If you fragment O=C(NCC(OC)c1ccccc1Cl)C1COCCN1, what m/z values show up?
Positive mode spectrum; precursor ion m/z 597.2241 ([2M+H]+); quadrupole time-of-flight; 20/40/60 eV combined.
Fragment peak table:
 Peak m/z    I(rel)       Ion
  86.0615     0.261   C4H8NO+
 154.0428     0.250  C8H9ClN+
 182.0372     0.308 C9H9ClNO+
 267.0895     0.374 C13H16ClN2O2+
 299.1161     1.000 C14H20ClN2O3+
CCS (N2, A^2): 233.9
